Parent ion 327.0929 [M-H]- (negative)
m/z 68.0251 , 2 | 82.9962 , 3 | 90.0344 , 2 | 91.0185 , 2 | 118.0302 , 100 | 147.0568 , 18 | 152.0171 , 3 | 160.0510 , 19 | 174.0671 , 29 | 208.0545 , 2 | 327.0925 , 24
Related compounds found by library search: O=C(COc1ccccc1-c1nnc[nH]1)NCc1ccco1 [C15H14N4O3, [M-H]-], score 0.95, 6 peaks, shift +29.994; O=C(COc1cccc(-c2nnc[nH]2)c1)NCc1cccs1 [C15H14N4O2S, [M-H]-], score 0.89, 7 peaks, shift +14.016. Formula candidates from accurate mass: C16H16N4O2S (+2.4 ppm), C13H14F6N2O (-2.6 ppm), C8H15ClF2N8O2 (+8.3 ppm); 74 CHNOPSFCl formulas within 10 ppm. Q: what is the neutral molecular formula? C16H16N4O2S. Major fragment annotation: 174.0671 C9H8N3O-; 160.0510 C8H6N3O-; 118.0302 C7H4NO-; 82.9962 C4H3S-. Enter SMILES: CC(NC(=O)COc1ccccc1-c1nnc[nH]1)c1cccs1. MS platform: Bruker timsTOF Pro 2. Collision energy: 20/40/60 eV combined. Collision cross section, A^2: 180.8.
